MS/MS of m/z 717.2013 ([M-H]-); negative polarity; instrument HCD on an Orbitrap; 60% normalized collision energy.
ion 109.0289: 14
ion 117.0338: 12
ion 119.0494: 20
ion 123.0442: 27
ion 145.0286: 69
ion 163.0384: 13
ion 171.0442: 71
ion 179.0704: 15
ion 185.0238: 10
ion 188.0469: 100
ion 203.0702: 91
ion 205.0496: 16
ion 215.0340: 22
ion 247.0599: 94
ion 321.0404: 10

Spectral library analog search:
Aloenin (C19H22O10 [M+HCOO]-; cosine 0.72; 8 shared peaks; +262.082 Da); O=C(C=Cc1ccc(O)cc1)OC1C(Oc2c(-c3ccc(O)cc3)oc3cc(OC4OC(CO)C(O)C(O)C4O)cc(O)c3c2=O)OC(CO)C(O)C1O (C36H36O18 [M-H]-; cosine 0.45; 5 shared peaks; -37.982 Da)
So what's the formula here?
C34H38O17
Which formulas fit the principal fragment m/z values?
247.0599 C13H11O5-, 203.0702 C12H11O3-, 188.0469 C11H8O3-, 171.0442 C11H7O2-, 145.0286 C9H5O2-
What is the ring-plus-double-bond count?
16
Ontology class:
Organooxygen compounds
Compound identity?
Aloenin B
SMILES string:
COc1cc(-c2c(C)cc(OC3OC(CO)C(O)C(O)C3O)cc2OC2OC(CO)C(O)C(O)C2OC(=O)C=Cc2ccc(O)cc2)oc(=O)c1
The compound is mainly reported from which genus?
Aloe
